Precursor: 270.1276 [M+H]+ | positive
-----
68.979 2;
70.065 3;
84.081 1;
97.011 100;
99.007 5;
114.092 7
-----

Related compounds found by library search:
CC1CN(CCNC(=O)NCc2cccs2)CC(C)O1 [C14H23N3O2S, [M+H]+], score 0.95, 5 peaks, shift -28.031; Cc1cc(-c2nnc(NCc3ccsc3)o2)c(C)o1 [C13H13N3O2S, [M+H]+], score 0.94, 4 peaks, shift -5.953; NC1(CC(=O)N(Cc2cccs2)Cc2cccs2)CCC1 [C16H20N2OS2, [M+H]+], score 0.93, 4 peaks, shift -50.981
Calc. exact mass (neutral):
269.1198
Give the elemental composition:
C12H19N3O2S
Rings/DBs:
5
SMILES:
O=C(NCCN1CCOCC1)NCc1cccs1
Compound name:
1-[2-(morpholin-4-yl)ethyl]-3-[(thiophen-2-yl)methyl]urea
MS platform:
Bruker timsTOF Pro 2
Energy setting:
60 eV
CCS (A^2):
160.3
